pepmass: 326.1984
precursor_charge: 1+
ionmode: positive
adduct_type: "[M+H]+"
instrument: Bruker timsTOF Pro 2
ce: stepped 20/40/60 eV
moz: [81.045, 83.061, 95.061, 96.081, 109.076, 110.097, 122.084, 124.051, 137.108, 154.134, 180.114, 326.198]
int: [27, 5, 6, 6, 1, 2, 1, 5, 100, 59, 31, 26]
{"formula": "C18H23N5O", "smiles": "c1(C#N)cccc(CCNC(=O)NCc2nccn2CC(C)C)c1"}
